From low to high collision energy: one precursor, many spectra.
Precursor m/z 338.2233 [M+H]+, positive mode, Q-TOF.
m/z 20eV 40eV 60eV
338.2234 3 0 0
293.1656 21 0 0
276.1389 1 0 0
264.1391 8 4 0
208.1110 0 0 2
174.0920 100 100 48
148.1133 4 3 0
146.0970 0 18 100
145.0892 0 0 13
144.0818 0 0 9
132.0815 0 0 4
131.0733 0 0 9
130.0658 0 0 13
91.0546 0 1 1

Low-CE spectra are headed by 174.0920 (C11H12NO+); high-CE spectra are headed by 146.0970 (C10H12N+).
Fragments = 293.1656 C19H21N2O+; 174.0920 C11H12NO+; 146.0970 C10H12N+; 145.0892 C10H11N+; 130.0658 C9H8N+
Formula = C21H27N3O
Name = 6-({[2-(dimethylamino)-2-phenylethyl]amino}methyl)-1-methyl-1,2,3,4-tetrahydroquinolin-2-one
Smiles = CN1C(=O)CCc2cc(CNCC(c3ccccc3)N(C)C)ccc21
